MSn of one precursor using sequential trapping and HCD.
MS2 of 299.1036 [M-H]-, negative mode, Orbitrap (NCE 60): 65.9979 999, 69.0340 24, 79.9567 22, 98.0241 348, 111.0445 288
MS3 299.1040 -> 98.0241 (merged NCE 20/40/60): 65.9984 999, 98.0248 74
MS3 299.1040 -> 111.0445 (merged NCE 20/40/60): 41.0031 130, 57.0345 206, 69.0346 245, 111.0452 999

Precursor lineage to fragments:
C16H15N2O4- -(C12H11NO2)-> C4H4NO2-
C16H15N2O4- -(C10H8N2O2)-> C6H7O2-
Formula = C16H16N2O4
Smiles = COC(=O)C1=C(N)OC2=C(C(=O)CCC2)C1c1cccnc1
Name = methyl 2-amino-5-oxo-4-pyridin-3-yl-4,6,7,8-tetrahydrochromene-3-carboxylate
